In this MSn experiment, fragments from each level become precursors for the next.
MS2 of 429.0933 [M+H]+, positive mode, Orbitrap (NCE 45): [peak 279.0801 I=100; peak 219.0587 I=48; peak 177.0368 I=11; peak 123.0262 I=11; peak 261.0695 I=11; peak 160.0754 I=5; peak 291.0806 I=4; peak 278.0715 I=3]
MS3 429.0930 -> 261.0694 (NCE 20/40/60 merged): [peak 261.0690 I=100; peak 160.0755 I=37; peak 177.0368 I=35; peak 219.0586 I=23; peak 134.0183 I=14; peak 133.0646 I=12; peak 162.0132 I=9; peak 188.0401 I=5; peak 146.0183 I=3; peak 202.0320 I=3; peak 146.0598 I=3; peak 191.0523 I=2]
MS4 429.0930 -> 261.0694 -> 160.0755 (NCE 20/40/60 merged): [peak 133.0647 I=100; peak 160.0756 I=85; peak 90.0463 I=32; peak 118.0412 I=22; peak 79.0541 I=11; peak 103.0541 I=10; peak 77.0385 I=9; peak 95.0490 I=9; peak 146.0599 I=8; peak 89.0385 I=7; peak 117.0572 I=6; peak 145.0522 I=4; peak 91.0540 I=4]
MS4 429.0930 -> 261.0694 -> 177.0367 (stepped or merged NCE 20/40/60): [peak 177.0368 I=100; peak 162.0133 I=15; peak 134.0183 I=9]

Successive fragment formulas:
C21H21N2O4S2+ -(C8H8O2S)-> C13H13N2O2S+
So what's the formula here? C21H20N2O4S2. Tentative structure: C(=O)(O)CCc1sc(NC(=O)CSc2ccccc2)nc1-c1ccc(OC)cc1.
